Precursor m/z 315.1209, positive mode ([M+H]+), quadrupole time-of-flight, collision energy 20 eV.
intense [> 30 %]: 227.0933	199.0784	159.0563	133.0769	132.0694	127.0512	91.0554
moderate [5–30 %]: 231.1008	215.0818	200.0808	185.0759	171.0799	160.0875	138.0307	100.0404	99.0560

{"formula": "C14H14N6O3", "smiles": "c1cccc(Cc2noc(Cn3nnc(CC(=O)OC)n3)n2)c1"}
